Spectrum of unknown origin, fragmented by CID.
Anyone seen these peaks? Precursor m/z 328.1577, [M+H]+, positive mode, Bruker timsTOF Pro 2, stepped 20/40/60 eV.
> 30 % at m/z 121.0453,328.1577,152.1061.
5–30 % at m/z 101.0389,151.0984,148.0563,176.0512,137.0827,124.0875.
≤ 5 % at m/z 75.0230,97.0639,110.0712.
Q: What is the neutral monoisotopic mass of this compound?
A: 327.1495
Q: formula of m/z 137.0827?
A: C6H9N4+
Q: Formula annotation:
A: C17H18FN5O
Q: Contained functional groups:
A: tertiary amine, benzene ring, aryl fluoride
Q: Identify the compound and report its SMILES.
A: CCc1nnc2n1CCN(Cc1coc(-c3ccc(F)cc3)n1)C2
